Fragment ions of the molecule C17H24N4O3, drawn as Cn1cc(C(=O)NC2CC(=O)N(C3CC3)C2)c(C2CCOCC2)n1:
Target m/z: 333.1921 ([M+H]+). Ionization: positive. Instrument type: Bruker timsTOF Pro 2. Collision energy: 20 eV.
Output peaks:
mz=96.0818 y=5
mz=124.0764 y=50
mz=147.0925 y=8
mz=165.1030 y=5
mz=175.0873 y=3
mz=193.0978 y=100
mz=210.1243 y=11
mz=333.1933 y=23
